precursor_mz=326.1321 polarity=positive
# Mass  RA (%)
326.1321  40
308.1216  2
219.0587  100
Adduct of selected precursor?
[M+H]+
Candidate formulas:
C18H19N3OS (-0.2 ppm), C10H21ClFN7S (-1.1 ppm), C16H21FNO3P (+1.6 ppm), C13H22F2NO4P (-1.9 ppm); 20 CHNOPSFCl formulas within 5 ppm
Elemental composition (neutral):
C18H19N3OS
Annotate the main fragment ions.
219.0587 C11H11N2OS+
What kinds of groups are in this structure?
amide; thioether; benzene ring; imidazole
Resolved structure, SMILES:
CCn1c(SCC(=O)Nc2ccc(C)cc2)nc2ccccc21
MS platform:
Orbitrap ID-X
Which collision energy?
NCE 20
